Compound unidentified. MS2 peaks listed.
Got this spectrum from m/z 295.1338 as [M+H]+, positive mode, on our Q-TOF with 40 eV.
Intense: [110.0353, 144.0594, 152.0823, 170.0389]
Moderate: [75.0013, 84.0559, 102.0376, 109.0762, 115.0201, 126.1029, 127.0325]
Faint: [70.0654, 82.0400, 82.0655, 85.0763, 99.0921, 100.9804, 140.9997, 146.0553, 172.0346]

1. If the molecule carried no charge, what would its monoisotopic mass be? 294.1263
2. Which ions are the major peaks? 170.0389 C6H8N3OS+, 152.0823 C7H10N3O+, 144.0594 C5H10N3S+, 127.0325 C5H7N2S+, 126.1029 C6H12N3+, 110.0353 C4H4N3O+, 109.0762 C6H9N2+, 84.0559 C3H6N3+
3. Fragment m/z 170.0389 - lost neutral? C6H11N3
4. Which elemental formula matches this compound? C12H18N6OS
5. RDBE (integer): 7
6. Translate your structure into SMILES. CCCc1nnc(NC(=O)Nc2cnn(CCC)c2)s1
